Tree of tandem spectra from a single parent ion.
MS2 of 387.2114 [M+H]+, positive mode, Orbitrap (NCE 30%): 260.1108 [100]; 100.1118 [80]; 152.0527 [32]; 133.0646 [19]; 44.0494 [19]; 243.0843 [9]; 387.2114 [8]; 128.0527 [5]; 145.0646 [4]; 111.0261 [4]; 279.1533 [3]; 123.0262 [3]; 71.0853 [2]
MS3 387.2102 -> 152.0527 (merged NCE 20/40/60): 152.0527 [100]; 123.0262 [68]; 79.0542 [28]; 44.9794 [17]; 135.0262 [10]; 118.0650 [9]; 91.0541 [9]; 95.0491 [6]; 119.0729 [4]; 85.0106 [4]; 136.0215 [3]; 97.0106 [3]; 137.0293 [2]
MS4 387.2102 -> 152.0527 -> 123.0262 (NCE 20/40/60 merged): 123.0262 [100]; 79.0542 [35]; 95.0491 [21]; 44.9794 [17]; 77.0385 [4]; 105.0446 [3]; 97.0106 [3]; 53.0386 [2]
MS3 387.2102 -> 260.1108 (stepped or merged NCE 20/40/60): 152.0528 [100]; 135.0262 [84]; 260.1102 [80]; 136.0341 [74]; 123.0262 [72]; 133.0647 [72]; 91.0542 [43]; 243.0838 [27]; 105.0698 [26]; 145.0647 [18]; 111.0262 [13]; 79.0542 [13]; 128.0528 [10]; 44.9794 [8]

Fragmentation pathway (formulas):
C22H31N2O2S+ -(C14H21NO2)-> C8H10NS+ -(CH3N)-> C7H7S+
C22H31N2O2S+ -(C7H13NO)-> C15H18NOS+
- What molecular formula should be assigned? C22H30N2O2S
- Deduced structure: CCC(C)CNCC(=O)N1CCc2sccc2C1COc1cccc(C)c1
- Compound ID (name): RU-SKI 43
